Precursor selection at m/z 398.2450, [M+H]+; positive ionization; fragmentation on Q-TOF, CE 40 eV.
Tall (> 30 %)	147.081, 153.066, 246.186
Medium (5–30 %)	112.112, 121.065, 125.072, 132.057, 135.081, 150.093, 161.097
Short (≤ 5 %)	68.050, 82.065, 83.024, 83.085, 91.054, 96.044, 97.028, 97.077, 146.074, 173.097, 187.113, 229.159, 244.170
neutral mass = 397.2365
formula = C23H31N3O3
diagnostic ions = 121.065 = methoxybenzyl
smiles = COc1ccc2c(c1)CN(C(=O)CCCc1nc(C)no1)C(C1CCCCC1)C2
name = 1-(3-cyclohexyl-7-methoxy-1,2,3,4-tetrahydroisoquinolin-2-yl)-4-(3-methyl-1,2,4-oxadiazol-5-yl)butan-1-one
